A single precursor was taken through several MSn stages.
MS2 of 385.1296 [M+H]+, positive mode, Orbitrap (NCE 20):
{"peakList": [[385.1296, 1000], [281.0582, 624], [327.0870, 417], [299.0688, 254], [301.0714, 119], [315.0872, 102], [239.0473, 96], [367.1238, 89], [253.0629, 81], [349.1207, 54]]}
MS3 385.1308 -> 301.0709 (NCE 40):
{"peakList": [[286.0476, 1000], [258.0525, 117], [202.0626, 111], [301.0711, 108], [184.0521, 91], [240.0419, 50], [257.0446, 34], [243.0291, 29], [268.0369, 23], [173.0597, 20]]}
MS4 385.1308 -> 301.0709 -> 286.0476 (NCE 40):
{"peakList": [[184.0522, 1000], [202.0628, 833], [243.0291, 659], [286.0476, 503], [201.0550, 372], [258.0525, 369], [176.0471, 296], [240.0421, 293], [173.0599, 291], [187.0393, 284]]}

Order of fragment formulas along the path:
C21H21O7+ -(C5H8O)-> C16H13O6+ -(CH3)-> C15H10O6+
FORMULA	C21H20O7
CLASS	Benzopyrans / 1-benzopyrans
SMILES	COc1c2c(c(O)c3c(=O)c4c(OC)cccc4oc13)C1CCCC(C)(O2)O1
